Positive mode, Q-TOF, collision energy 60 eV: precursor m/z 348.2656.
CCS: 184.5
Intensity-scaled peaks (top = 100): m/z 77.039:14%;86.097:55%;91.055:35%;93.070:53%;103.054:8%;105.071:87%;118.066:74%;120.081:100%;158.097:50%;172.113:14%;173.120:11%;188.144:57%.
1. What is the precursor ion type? [M+H]+
2. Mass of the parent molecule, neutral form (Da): 347.2573
3. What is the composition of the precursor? C20H34N3O2+
4. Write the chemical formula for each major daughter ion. 120.081 C8H10N+, 118.066 C8H8N+, 105.071 C8H9+
5. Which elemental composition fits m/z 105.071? C8H9+
6. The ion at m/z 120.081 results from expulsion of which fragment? C12H24N2O2
7. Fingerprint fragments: 91.055 = benzyl/tropylium, 77.039 = phenyl
8. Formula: C20H33N3O2
9. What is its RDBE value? 6
10. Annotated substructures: amide, primary amine, tertiary amine, benzene ring, morpholine
11. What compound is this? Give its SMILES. CC1CN(Cc2ccccc2CNC(=O)C(N)C(C)(C)C)CC(C)O1
